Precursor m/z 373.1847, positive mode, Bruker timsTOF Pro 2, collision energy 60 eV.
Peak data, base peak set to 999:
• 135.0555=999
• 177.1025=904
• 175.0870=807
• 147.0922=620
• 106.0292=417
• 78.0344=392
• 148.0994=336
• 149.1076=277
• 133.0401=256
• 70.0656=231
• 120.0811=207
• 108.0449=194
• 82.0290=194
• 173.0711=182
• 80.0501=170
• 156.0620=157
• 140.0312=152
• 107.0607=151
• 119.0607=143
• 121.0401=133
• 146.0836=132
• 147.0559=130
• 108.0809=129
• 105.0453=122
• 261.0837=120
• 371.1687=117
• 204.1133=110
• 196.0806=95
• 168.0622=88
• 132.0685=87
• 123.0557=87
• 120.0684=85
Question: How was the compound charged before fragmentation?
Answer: [M+H]+
Question: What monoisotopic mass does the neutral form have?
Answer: 372.1762
Question: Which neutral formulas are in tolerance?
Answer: C17H31F3OS2 (+1.6 ppm), C20H22F2N4O (+3.4 ppm), C15H29FO9 (-5.7 ppm), C14H27F3N4O2S (-8.8 ppm), C14H27ClF2N4O3 (+9.3 ppm); 71 CHNOPSFCl formulas within 10 ppm
Question: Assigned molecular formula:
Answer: C20H22F2N4O
Question: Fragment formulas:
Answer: 177.1025 C10H13N2O+, 175.0870 C10H11N2O+, 149.1076 C9H13N2+, 148.0994 C9H12N2+, 147.0922 C9H11N2+, 135.0555 C7H7N2O+, 106.0292 C6H4NO+, 78.0344 C5H4N+
Question: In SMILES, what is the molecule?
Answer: O=C(c1ccc(N2CCCC2)nc1)N1CCN(c2cc(F)ccc2F)CC1
